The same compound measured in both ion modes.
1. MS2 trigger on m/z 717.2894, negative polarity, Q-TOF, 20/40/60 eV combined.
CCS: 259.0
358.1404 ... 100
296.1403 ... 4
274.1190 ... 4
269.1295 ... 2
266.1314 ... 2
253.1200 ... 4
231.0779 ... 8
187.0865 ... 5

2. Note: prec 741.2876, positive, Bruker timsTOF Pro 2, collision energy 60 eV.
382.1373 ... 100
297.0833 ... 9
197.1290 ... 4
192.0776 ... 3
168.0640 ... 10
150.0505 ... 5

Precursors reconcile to 359.1483 from 717.2894 as [2M-H]-; 359.1492 from 741.2876 as [2M+Na]+.
formula	C18H21N3O5
fragments	from the [2M-H]- precursor, 358.1404 C18H20N3O5-, 296.1403 C17H18N3O2-, 274.1190 C14H16N3O3-, 187.0865 C11H11N2O-
name	2-(4-{2-[3-(propan-2-yl)-1,2,4-oxadiazol-5-yl]benzoyl}morpholin-2-yl)acetic acid
smiles	N1(C(=O)c2ccccc2-c2nc(C(C)C)no2)CCOC(CC(=O)O)C1
